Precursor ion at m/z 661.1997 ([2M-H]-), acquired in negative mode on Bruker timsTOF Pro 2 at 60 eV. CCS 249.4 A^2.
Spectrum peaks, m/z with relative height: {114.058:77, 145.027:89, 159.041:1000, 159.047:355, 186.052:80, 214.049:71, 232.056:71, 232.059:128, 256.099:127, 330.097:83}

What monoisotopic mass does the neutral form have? 331.1031
MolecularFormula: C15H16F3NO4
Structure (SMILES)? O=C(O)CN(Cc1ccc(C(F)(F)F)cc1)C(=O)C1CCOC1
